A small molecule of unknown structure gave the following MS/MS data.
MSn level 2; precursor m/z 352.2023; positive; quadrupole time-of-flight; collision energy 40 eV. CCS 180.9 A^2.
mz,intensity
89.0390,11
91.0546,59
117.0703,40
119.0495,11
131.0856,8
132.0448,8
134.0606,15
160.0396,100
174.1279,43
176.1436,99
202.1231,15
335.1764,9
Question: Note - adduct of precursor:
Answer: [M+H]+
Question: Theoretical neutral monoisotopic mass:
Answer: 351.1947
Question: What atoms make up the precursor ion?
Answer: C21H26N3O2+
Question: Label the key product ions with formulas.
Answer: 202.1231 C13H16NO+; 176.1436 C12H18N+; 174.1279 C12H16N+; 160.0396 C9H6NO2+; 134.0606 C8H8NO+; 119.0495 C8H7O+; 117.0703 C9H9+; 91.0546 C7H7+
Question: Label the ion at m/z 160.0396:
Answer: C9H6NO2+
Question: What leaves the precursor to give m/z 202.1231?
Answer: C8H10N2O
Question: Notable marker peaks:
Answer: 91.0546 = benzyl/tropylium
Question: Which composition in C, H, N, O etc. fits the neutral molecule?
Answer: C21H25N3O2
Question: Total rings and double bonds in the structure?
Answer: 11
Question: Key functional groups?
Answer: amide, urea, benzene ring, piperidine
Question: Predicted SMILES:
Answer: NC(=O)c1cccc(CNC(=O)N2CCCC(Cc3ccccc3)C2)c1
